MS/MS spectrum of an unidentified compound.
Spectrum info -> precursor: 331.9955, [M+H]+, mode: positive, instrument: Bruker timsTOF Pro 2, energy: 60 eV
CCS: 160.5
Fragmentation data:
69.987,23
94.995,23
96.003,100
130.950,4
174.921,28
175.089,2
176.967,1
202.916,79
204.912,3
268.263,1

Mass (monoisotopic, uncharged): 330.9878. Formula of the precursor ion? C12H15BrNO3S+. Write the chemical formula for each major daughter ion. 202.916 C6H4BrOS+, 174.921 C5H4BrS+, 96.003 C5H4S+. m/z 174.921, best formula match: C5H4BrS+. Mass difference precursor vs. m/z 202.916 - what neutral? C6H11NO2. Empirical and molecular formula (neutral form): C12H14BrNO3S. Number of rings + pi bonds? 6. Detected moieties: carboxylic acid, amide, piperidine, thiophene, aryl bromide. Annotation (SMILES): Cc1sc(C(=O)N2CCCCC2C(=O)O)cc1Br.
